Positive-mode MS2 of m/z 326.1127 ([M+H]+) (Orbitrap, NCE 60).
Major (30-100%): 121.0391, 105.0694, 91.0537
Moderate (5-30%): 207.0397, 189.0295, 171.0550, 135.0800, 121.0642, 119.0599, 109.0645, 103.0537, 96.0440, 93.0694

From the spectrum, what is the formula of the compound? C17H15N3O4. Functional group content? amide, phenol, methoxy, benzene ring, pyridine, pyrimidine. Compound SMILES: COc1ccccc1CNC(=O)c1c(O)nc2ccccn2c1=O.
